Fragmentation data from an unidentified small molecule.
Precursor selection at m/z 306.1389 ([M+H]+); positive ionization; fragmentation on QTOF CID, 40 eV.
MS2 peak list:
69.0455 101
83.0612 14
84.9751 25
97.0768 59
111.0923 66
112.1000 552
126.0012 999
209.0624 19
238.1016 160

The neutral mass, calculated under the [M+H]+ assumption, is 306.1389 - 1.0073 = 305.1316 Da.
formula_candidates=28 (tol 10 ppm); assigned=C14H19N5OS; error=+1.9 ppm; rdbe=8
Observed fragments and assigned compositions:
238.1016 C11H16N3OS+, loss of C3H4N2
126.0012 C5H4NOS+, loss of C9H16N4
112.1000 C6H12N2+, loss of C8H8N3OS
111.0923 C6H11N2+, loss of C8H9N3OS
69.0455 C3H5N2+, loss of C11H15N3OS
Name: 1-ethyl-2-(1H-imidazol-2-yl)-4-(3-methyl-1,2-thiazole-4-carbonyl)piperazine; Formula: C14H19N5OS; SMILES: CCN1CCN(C(=O)c2csnc2C)CC1c1ncc[nH]1
